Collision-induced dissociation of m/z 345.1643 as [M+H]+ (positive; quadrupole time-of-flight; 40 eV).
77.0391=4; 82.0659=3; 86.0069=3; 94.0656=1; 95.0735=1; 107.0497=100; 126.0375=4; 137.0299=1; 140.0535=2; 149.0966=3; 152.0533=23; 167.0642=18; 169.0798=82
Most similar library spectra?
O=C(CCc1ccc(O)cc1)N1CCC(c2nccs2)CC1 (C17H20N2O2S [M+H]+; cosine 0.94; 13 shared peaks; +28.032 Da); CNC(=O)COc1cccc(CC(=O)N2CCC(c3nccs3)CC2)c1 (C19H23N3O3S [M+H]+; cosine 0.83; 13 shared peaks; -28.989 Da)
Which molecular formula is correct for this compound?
C19H24N2O2S
Propose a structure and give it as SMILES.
CC(C)Oc1ccc(CC(=O)N2CCC(c3nccs3)CC2)cc1
So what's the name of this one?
2-[4-(propan-2-yloxy)phenyl]-1-[4-(1,3-thiazol-2-yl)piperidin-1-yl]ethan-1-one
